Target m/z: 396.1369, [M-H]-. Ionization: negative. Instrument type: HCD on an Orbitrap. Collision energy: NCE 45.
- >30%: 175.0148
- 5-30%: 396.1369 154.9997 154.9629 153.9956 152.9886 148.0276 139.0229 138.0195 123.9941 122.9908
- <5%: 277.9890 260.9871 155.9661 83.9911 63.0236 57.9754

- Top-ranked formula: C21H20FN3O4
- Product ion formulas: 175.0148 C8H3N2O3-, 148.0276 C7H4N2O2-, 63.0236 C5H3-
- Write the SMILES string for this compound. C1CN(C(=O)C(=O)Nc2ccc3[nH]c(=O)oc3c2)CCC1Cc1ccc(F)cc1
- Name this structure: Radiprodil
